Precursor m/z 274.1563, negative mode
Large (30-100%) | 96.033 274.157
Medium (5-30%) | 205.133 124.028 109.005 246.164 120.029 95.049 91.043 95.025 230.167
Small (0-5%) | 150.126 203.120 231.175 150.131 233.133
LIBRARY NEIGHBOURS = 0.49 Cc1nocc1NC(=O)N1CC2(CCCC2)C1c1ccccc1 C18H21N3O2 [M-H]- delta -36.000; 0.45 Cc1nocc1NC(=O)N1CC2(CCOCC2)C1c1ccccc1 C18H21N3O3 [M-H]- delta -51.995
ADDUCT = [M-H]-
FORMULA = C15H21N3O2
FRAGMENTS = 124.028 C5H4N2O2-; 109.005 C4HN2O2-; 96.033 C4H4N2O-
SMILES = Cc1nocc1NC(=O)N1CC2CC3CC(C2)CC1C3
INSTRUMENT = Bruker timsTOF Pro 2
COLLISION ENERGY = 40 eV
CCS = 170.7
